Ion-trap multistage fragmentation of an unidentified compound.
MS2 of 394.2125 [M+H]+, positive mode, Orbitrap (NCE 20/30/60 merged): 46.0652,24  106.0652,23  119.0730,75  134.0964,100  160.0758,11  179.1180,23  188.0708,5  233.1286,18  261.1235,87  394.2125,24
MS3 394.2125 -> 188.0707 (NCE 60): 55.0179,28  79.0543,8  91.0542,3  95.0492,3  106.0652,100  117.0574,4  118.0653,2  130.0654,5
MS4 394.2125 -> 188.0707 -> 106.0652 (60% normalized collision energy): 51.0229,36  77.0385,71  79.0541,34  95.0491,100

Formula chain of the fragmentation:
C23H28N3O3+ -(C12H18N2O)-> C11H10NO2+ -(C4H2O2)-> C7H8N+
formula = C23H27N3O3
smiles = CCc1ccccc1N1CC(C(=O)Nc2ccc(CC(=O)N(C)C)cc2)CC1=O
